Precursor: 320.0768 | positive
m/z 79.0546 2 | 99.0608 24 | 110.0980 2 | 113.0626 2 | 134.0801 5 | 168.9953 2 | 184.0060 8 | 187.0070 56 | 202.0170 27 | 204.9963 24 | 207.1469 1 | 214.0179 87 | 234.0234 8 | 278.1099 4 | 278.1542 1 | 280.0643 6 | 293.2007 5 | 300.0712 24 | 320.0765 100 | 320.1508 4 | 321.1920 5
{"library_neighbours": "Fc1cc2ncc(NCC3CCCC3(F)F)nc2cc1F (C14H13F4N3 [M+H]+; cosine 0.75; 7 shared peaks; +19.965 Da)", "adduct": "[M+H-H2O]+", "neutral_mass": "337.0796", "candidate_formulas": "C13H17F2NO5S (+1.6 ppm), C8H12F5N5O4 (-2.5 ppm), C9H16F4N3O4P (-4.1 ppm), C16H16FNO4S (+5.0 ppm); 81 CHNOPSFCl formulas within 10 ppm", "formula": "C13H17F2NO5S", "fragments": "300.0712 C13H15FNO4S+, 280.0643 C13H14NO4S+, 214.0179 C8H8NO4S+, 202.0170 C7H8NO4S+, 187.0070 C7H7O4S+, 184.0060 C7H6NO3S+, 99.0608 C6H8F+", "name": "4-{[(2,2-difluorocyclopentyl)methyl]sulfamoyl}-2,5-dimethylfuran-3-carboxylic acid", "smiles": "Cc1oc(C)c(S(=O)(=O)NCC2CCCC2(F)F)c1C(=O)O", "instrument": "Bruker timsTOF Pro 2", "collision_energy": "20 eV", "ccs": "169.6"}
